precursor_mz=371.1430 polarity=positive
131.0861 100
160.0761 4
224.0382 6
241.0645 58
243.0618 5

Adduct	[M+H]+
Neutral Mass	370.1351
Formula	C20H22N2O3S
Fragments	224.0382 C10H10NO3S+, 160.0761 C10H10NO+, 131.0861 C10H11+
Smiles	Cc1cccc2c1CCC2NC(=O)c1cc2c(c(S(N)(=O)=O)c1)CCC2
Instrument	Bruker timsTOF Pro 2
Collision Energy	20 eV
Ccs	195.5
